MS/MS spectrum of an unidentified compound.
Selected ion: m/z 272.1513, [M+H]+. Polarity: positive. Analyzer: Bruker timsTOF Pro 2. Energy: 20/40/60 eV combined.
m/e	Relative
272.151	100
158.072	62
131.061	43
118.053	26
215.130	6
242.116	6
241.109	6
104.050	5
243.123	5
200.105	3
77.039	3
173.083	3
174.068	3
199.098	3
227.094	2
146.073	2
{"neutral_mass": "271.1433", "precursor_ion": "C14H18N5O+", "fragments": "242.116 C13H14N4O+, 241.109 C13H13N4O+, 215.130 C12H15N4+, 131.061 C8H7N2+, 118.053 C7H6N2+", "diagnostic_ions": "77.039 = phenyl", "formula": "C14H17N5O", "rdbe": "9", "groups": "primary amine; benzene ring; imidazole", "smiles": "CC(C)(CN)c1nc(Cn2cnc3ccccc32)no1"}
